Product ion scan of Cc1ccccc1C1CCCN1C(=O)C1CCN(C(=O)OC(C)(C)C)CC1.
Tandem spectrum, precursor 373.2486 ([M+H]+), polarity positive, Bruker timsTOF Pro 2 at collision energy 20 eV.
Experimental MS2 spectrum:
[112.076,36%]
[153.101,3%]
[182.097,4%]
[299.175,100%]
[300.184,3%]
[317.186,98%]
CCS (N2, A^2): 197.4
